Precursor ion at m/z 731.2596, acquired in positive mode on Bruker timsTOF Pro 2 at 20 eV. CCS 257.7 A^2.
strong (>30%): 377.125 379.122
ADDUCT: [2M+Na]+
NEUTRAL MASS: 354.1346
FORMULA: C17H23ClN2O4
PRECURSOR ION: C34H46Cl2N4NaO8+
